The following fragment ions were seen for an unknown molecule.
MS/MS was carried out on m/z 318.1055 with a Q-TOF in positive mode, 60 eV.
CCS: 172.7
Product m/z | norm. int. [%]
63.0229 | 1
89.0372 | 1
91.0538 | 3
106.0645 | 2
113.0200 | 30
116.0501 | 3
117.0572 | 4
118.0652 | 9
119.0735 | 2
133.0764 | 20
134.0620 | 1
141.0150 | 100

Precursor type [M+H]+; M(neutral) = 318.1055 - 1.0073 = 317.0982 Da.
54 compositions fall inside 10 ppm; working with C16H13F2N3O2 (+2.0 ppm; RDBE 11).
Going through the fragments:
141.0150 C7H3F2O+, loss of C9H11N3O
133.0764 C8H9N2+, loss of C8H5F2NO2
118.0652 C8H8N+, loss of C8H6F2N2O2
117.0572 C8H7N+, loss of C8H7F2N2O2
113.0200 C6H3F2+, loss of C10H11N3O2
Record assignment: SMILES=NC(=O)N1CCc2cc(NC(=O)c3c(F)cccc3F)ccc21; formula=C16H13F2N3O2
